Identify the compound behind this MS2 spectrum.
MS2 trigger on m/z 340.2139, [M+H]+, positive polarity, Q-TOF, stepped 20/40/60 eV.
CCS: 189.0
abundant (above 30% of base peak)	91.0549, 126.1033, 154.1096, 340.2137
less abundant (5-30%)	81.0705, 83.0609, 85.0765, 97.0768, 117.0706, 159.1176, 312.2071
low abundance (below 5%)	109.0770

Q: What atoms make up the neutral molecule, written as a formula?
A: C19H25N5O
Q: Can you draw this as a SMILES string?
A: NC1CN(C(=O)C2CCC(c3ccccc3)CC2)CC1n1ccnn1
